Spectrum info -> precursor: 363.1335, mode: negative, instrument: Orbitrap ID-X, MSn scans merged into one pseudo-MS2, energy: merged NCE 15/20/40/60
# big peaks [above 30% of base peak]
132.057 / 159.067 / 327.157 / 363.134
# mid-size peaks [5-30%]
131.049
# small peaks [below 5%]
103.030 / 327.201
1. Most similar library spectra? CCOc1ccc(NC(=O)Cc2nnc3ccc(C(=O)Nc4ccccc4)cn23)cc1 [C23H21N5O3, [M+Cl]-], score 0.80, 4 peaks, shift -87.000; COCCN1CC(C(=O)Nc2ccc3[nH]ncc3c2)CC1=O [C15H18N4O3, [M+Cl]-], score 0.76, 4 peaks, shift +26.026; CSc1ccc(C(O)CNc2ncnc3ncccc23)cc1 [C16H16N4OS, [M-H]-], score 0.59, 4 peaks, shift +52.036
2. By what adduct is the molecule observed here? [M+Cl]-
3. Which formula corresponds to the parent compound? C16H20N6O2
4. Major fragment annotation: 327.157 C16H19N6O2-, 159.067 C8H7N4-
5. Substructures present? lactam; urea; pyridine; pyrazole
6. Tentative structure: CN1CC(CCNC(=O)Nc2cnn(-c3ccncc3)c2)CC1=O
